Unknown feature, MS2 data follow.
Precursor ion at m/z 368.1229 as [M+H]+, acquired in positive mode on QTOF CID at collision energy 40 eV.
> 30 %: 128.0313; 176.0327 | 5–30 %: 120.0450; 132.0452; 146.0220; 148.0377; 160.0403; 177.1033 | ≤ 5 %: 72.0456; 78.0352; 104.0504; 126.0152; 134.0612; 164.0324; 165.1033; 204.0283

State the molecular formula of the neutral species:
C17H16F3N3O3
Structure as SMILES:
CN(C)C(=O)c1ccc(NC(=O)COc2cccc(C(F)(F)F)n2)cc1
